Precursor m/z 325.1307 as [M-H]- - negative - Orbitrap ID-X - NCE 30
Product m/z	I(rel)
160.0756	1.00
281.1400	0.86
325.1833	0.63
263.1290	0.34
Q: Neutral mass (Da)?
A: 326.1379
Q: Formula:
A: C17H18N4O3
Q: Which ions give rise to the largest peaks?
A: 281.1400 C16H17N4O-, 263.1290 C16H15N4-
Q: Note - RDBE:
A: 11
Q: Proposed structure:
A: Cc1cc(C(=O)O)nc(N2CCCC(C(=O)c3ccccn3)C2)n1
